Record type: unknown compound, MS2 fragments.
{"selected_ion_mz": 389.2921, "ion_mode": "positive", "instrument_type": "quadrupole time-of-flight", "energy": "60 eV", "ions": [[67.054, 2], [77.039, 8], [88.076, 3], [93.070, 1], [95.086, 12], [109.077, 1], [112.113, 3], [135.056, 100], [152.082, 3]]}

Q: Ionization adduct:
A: [M+H]+
Q: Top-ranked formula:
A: C22H36N4O2
Q: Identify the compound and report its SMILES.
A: CC(C)(C)n1nc(C(=O)NCC2(N3CCOCC3)CCCCC2)cc1C1CC1
